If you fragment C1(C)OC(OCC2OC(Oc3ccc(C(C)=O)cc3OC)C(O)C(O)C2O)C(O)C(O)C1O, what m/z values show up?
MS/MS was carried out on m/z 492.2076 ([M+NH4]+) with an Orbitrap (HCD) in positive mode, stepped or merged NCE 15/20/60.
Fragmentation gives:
strong (>30%): 167.070 [C9H11O3+]
medium (5-30%): 71.049 [C4H7O+] 85.028 [C4H5O2+] 129.054 [C6H9O3+]
weak (<5%): 43.018 [C2H3O+] 57.033 [C3H5O+] 147.065 [C6H11O4+]
